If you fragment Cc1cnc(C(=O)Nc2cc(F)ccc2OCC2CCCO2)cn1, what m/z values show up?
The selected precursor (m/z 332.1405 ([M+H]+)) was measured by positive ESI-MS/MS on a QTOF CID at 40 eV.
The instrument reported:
66.0346,3; 67.0547,5 C5H7+; 85.0654,44 C5H9O+; 93.0454,100; 121.0402,15 C6H5N2O+; 138.0351,3 C7H5FNO+; 161.0717,3; 166.0669,3 C9H9FNO+; 194.0986,3 C11H13FNO+; 230.0732,87 C12H9FN3O+
Ion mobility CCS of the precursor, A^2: 173.7
